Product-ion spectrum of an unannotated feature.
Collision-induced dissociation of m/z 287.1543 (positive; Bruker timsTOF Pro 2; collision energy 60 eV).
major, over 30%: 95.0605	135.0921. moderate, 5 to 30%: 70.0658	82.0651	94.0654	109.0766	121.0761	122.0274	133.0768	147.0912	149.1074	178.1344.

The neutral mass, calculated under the [M+H]+ assumption, is 287.1543 - 1.0073 = 286.1470 Da.
10 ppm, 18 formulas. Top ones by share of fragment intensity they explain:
C10H16F2N8 +1.5 ppm, 100%
C12H22N4O2S +2.4 ppm, 100%
C17H19FN2O -3.9 ppm, 100%
C14H20F2N2O2 -7.9 ppm, 100%
C13H23N2O3P +8.4 ppm, 100%
Fragments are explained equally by C12H22N4O2S and C10H16F2N8; identified formula C12H22N4O2S (+2.4 ppm, RDBE 4).
So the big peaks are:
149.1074 C9H13N2+, loss of C3H10N2O2S
135.0921 C8H11N2+, loss of C4H12N2O2S
133.0768 C8H9N2+, loss of C4H14N2O2S
109.0766 C6H9N2+, loss of C6H14N2O2S
95.0605 C5H7N2+, loss of C7H16N2O2S
82.0651 C5H8N+, loss of C7H15N3O2S
70.0658 C4H8N+, loss of C8H15N3O2S
Fragment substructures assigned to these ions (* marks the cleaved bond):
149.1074 *CCCC(C*)c1cc(C)[nH]n1
95.0605 *C(*)c1cc(C)[nH]n1
82.0651 *C1CCCN(*)C1
Annotation: Cc1cc(C2CCCN(CCCS(N)(=O)=O)C2)n[nH]1, C12H22N4O2S
